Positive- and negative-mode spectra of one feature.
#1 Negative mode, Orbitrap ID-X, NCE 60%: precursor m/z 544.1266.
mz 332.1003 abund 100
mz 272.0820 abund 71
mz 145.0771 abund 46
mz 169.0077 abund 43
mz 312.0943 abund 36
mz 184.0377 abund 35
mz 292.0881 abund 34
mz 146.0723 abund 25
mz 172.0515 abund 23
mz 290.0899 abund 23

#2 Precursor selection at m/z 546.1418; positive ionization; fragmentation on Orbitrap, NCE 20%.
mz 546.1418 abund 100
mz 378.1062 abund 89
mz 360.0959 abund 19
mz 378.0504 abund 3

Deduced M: 545.1339 from 544.1266 as [M-H]-, 545.1345 from 546.1418 as [M+H]+.
formula	C25H22F3N5O4S
fragments	from the [M+H]+ precursor, 360.0959 C18H13F3N3O2+
class	Pyridines and derivatives / Pyrazolylpyridines
smiles	S(C)(=O)(=O)c1ccc(CNC(=O)c2cc(-c3ccnn3C)c(C)n(-c3cccc(C(F)(F)F)c3)c2=O)nc1
